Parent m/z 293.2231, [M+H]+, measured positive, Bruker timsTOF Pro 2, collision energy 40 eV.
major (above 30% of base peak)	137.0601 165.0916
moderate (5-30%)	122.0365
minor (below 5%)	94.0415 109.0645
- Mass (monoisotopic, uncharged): 292.2151
- Elemental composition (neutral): C17H28N2O2
- Moieties: methoxy; secondary amine; tertiary amine; benzene ring; piperidine
- Canonical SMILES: C(NCC1CCCN(C)C1)c1ccc(OC)c(OCC)c1
